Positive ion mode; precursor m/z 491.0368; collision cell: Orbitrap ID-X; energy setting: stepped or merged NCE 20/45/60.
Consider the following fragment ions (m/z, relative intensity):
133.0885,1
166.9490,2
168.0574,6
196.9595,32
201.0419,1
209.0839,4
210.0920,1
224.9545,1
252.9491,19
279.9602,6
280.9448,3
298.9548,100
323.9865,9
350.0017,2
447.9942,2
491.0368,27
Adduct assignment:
[M+H]+
Give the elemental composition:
C22H20BrClN2O4
Which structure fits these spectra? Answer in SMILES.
COc1cc(Br)cc2cc(C(=O)N3CCN(c4ccc(C)c(Cl)c4)CC3)c(=O)oc12
